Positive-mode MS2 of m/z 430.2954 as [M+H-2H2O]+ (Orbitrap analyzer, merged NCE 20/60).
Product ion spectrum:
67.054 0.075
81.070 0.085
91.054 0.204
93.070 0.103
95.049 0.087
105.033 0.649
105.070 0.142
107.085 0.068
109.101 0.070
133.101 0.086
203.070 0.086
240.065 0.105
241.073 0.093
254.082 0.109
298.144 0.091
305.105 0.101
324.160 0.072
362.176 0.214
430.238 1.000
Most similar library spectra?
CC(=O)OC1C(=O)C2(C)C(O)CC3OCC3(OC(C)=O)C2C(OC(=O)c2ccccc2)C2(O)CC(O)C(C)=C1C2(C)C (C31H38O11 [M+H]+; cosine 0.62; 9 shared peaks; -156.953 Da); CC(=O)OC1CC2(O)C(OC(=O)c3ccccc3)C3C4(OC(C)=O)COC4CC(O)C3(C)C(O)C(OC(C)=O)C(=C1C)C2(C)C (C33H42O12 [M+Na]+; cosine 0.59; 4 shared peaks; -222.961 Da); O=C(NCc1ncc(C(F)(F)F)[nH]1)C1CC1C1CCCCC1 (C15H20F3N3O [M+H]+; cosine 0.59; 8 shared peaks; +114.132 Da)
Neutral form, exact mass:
465.3090
Possible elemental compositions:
C26H43NO6 (+0.5 ppm), C20H44FN7S2 (+1.9 ppm), C25H38F3N5 (+2.8 ppm); 22 CHNOPSFCl formulas within 5 ppm
Empirical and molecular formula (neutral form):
C26H43NO6
Compound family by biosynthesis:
Terpenoids / Steroids / Cholane steroids
2D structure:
CC(CCC(=O)NCC(=O)O)C1CCC2C3C(O)CC4CC(O)CCC4(C)C3CC(O)C12C
So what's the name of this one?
Glycocholic acid
Most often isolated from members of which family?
Hominidae
